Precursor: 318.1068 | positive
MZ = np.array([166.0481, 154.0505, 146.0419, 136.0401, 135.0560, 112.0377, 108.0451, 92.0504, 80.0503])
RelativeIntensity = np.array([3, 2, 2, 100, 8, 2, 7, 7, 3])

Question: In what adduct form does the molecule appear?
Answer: [M+H]+
Question: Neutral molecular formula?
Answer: C13H14F3N3O3
Question: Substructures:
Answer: amide, lactam, pyridine, trifluoromethyl
Question: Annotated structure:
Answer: Cc1cncc(C(=O)NC2CCN(CC(F)(F)F)C2=O)c1O
Question: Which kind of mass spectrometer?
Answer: Bruker timsTOF Pro 2
Question: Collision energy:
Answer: 40 eV
Question: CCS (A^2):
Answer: 167.9
